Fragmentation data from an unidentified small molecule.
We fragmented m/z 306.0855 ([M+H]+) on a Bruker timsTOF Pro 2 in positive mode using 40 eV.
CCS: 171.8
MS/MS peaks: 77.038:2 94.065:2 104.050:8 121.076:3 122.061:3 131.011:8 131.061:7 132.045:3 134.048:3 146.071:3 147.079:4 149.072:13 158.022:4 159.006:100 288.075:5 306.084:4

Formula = C15H10F3N3O
Smiles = Cc1cc(NC(=O)c2c(F)ccc(F)c2F)cc2[nH]ncc12
Name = 2,3,6-trifluoro-N-(4-methyl-1H-indazol-6-yl)benzamide
